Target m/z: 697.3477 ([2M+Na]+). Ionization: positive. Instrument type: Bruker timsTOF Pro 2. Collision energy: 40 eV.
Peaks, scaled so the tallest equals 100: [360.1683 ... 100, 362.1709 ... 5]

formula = C20H23N3O2
fragments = 360.1683 C20H23N3NaO2+
